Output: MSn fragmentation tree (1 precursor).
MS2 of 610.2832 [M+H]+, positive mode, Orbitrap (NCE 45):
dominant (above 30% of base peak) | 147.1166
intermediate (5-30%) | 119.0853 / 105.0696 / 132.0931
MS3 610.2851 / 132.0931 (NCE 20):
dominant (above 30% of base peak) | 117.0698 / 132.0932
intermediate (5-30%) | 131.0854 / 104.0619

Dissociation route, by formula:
C35H40N5O3S+, minus C25H28N5O3S gives C10H12+
Formula: C35H39N5O3S
Smiles: CCn1c(CCCc2ccc(-c3ccc(NS(=O)(=O)c4ccccc4)cn3)cc2)nn(Cc2ccc(C(C)(C)C)cc2)c1=O
